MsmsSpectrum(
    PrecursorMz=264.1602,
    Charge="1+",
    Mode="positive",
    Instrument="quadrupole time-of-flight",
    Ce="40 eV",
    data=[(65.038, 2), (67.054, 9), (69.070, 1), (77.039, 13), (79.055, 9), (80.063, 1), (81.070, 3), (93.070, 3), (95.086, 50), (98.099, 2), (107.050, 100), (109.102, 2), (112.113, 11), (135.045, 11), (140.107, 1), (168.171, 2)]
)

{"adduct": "[M+H]+", "formula": "C15H21NO3", "smiles": "O=C(Cc1ccccc1O)NCC1CCCCC1O"}
